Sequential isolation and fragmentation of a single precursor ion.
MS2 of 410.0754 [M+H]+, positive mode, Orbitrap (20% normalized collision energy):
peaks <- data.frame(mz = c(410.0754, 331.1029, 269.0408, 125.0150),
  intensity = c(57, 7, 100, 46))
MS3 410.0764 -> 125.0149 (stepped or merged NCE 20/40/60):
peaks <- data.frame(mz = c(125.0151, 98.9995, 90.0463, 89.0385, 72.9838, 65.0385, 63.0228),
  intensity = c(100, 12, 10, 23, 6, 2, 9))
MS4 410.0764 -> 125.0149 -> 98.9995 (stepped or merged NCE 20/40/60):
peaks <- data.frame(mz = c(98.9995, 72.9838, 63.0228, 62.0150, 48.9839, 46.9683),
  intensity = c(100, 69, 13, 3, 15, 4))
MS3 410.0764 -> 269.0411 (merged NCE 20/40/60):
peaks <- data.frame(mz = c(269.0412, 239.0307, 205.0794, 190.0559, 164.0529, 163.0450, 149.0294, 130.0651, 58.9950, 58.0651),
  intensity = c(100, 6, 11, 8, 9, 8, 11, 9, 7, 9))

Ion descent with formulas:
C18H21ClN3O2S2+ -(C11H15N3O2S2)-> C7H6Cl+ -(C2H2)-> C5H4Cl+
C18H21ClN3O2S2+ -(C7H8ClN)-> C11H13N2O2S2+
Formula: C18H20ClN3O2S2
Class: Halobenzenes
Smiles: Cc1[nH]nc(-c2c(C)sc(C)c2S(=O)(=O)NCc2ccc(Cl)cc2)c1C
Name: N-[(4-CHLOROPHENYL)METHYL]-4-(3,4-DIMETHYL-1H-PYRAZOL-5-YL)-2,5-DIMETHYLTHIOPHENE-3-SULFONAMIDE
